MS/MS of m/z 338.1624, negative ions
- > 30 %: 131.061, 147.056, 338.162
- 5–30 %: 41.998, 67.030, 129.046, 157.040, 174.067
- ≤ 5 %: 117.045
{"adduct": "[M-H]-", "candidate_formulas": "C18H21N5O2 (+0.4 ppm), C10H22F5N5O2 (+0.9 ppm), C17H26ClN3O2 (-4.9 ppm); 17 CHNOPSFCl formulas within 5 ppm", "formula": "C18H21N5O2", "smiles": "O=C(Cc1c[nH]c2cccnc12)NC1CC(Cn2cccn2)CC1O", "instrument": "Orbitrap ID-X, MSn scans merged into one pseudo-MS2", "collision_energy": "stepped or merged NCE 20/40/45/60"}
